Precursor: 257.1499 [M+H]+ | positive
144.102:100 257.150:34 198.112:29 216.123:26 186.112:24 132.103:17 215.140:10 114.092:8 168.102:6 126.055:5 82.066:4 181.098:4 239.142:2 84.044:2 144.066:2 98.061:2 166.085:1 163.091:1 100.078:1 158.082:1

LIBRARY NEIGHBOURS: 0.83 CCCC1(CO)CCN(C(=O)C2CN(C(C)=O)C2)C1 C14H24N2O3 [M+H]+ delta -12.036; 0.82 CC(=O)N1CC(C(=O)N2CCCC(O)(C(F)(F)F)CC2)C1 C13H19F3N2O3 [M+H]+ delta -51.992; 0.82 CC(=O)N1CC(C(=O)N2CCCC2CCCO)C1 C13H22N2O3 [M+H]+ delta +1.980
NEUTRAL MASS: 256.1423
FORMULA: C12H20N2O4
PRECURSOR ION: C12H21N2O4+
FRAGMENTS: 198.112 C10H16NO3+, 186.112 C9H16NO3+, 144.102 C7H14NO2+
SMILES: COC1CC(CO)N(C(=O)C2CN(C(C)=O)C2)C1
INSTRUMENT: Bruker timsTOF Pro 2
COLLISION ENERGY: 20 eV
CCS: 155.6
